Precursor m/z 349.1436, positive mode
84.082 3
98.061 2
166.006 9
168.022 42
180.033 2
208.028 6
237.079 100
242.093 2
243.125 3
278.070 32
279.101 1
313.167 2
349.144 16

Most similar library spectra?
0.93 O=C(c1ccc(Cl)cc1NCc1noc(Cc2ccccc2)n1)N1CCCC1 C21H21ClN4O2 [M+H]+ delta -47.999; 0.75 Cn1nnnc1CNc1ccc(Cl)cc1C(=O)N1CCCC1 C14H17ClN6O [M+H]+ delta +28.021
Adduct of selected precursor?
[M+H]+
Formula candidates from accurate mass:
C11H25FN2O7S (-0.9 ppm), C17H21ClN4O2 (+2.9 ppm), C16H25ClO6 (+6.8 ppm); 82 CHNOPSFCl formulas within 10 ppm
Neutral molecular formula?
C17H21ClN4O2
Determine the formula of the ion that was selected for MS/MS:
C17H22ClN4O2+
Neutral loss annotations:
C4H9N (pyrrolidine) to 278.070
Which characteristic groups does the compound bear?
amide, aniline nitrogen, benzene ring, pyrrolidine, aryl chloride
Structure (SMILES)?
CC(C)c1nc(CNc2ccc(Cl)cc2C(=O)N2CCCC2)no1
Instrument:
Bruker timsTOF Pro 2
Which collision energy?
20 eV
CCS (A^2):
181.6
